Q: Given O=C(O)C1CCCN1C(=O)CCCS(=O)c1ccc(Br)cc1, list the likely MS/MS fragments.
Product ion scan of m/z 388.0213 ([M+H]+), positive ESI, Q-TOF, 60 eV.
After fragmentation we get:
strong (>30%): 184.097 114.055 70.065
medium (5-30%): 116.070
weak (<5%): 69.033 138.093 185.095 68.050
CCS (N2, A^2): 178.4
